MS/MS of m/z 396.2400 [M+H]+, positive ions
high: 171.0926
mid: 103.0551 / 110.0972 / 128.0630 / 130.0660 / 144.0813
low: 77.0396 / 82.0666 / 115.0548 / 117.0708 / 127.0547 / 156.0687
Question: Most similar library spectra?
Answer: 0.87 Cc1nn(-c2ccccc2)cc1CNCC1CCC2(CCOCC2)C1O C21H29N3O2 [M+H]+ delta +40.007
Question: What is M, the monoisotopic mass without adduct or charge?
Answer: 395.2321
Question: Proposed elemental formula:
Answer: C22H29N5O2
Question: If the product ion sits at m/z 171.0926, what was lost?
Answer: C11H19N3O2
Question: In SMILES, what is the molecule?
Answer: c1(-c2cn(CC(=O)N3CCC(N4CCCC4C(N)=O)CC3)nc2C)ccccc1
Question: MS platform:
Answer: Bruker timsTOF Pro 2
Question: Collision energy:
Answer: 60 eV
Question: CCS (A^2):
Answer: 188.6
